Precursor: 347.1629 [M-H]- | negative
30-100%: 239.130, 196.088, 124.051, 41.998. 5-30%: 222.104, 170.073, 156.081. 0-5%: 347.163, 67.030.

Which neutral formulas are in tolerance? C17H29ClO5 (-0.5 ppm), C15H25FN2O6 (+1.5 ppm), C16H21FN6O2 (-2.4 ppm), C11H24N8O3S (+2.8 ppm); 28 CHNOPSFCl formulas within 5 ppm
Which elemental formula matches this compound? C16H21FN6O2
Top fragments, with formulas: 124.051 C5H6N3O-, 41.998 CNO-
Structurally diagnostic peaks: 41.998 = cyanate
Can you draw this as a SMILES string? [nH]1c(N2CCN(C(=O)Cn3cccn3)CC2)nc(C(C)C)c(F)c1=O
Which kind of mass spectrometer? Orbitrap ID-X
Energy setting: 45% (normalized)
